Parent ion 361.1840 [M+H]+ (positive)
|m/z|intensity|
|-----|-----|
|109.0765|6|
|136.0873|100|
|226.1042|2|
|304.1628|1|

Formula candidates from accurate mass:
C14H20N10O2 (-1.0 ppm), C19H22F2N4O (+1.5 ppm), C17H28O8 (-4.7 ppm), C14H31ClFN2O3P (+6.2 ppm), C14H29FO9 (-7.9 ppm); 62 CHNOPSFCl formulas within 10 ppm
Anyone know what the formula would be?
C19H22F2N4O
SMILES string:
Cn1ncc2c1CCNC2C(=O)N1CCC(c2ccc(F)cc2F)CC1
Instrument:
Bruker timsTOF Pro 2
Energy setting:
40 eV
CCS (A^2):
190.9
